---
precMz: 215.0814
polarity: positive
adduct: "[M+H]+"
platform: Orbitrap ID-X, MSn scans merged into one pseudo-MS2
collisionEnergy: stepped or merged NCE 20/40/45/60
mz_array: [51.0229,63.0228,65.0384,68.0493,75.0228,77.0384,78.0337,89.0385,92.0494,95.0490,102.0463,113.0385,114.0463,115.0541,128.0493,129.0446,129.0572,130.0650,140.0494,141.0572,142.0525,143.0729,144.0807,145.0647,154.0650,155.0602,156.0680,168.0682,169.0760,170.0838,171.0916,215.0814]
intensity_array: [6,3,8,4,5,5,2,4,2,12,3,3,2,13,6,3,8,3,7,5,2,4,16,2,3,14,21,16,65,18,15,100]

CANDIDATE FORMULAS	C12H10N2O2 (-0.5 ppm), C9H14ClF3 (+2.4 ppm), C7H11ClN6 (+3.5 ppm), C7H13F3N2S (-4.8 ppm)
FORMULA	C12H10N2O2
SMILES	Cc1ccc(-c2ccc(C(=O)O)cc2)nn1
NAME	4-(6-METHYLPYRIDAZIN-3-YL)BENZOIC ACID
